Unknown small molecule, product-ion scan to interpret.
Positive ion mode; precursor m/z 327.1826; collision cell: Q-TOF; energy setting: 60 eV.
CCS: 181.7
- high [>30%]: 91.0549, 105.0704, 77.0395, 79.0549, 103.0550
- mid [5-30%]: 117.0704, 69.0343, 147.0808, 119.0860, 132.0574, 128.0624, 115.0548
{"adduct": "[M+H]+", "neutral_mass": "326.1743", "precursor_ion": "C18H23N4O2+", "fragments": "147.0808 C10H11O+; 117.0704 C9H9+; 105.0704 C8H9+; 103.0550 C8H7+; 91.0549 C7H7+; 79.0549 C6H7+; 77.0395 C6H5+; 69.0343 C4H5O+", "formula": "C18H22N4O2", "rdbe": "10", "groups": "amide; piperidine; furan", "smiles": "n1(C2CCCN(C(=O)c3cc(C4CC4)oc3C3CC3)C2)cncn1"}
